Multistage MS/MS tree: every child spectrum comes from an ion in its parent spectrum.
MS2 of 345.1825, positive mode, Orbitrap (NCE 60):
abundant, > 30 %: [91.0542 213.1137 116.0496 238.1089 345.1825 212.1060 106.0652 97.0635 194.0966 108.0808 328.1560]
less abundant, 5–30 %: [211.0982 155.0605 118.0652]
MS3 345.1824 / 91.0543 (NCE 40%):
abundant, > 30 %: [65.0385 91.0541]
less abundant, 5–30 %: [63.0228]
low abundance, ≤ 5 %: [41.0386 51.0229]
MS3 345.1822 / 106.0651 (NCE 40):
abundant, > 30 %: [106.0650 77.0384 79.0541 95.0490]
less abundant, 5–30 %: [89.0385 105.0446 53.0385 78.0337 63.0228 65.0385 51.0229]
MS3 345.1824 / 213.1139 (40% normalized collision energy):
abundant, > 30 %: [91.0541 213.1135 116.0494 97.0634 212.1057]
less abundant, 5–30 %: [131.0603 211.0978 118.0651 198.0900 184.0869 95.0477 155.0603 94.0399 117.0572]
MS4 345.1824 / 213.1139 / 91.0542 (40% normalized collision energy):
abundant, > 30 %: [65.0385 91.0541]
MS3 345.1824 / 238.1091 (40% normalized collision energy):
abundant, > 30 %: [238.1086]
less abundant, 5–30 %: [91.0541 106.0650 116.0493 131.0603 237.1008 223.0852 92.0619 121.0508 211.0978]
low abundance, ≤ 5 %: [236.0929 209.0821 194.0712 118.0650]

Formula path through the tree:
C20H21N6+, minus C13H14N6 gives C7H7+
C20H21N6+, minus C13H13N5 gives C7H8N+
C20H21N6+, minus C7H9N gives C13H12N5+
1. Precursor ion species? [M+H]+
2. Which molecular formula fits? C20H20N6
3. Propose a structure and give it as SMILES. Cc1ccc(Nc2nc(Nc3ccccc3C)c3cnn(C)c3n2)cc1
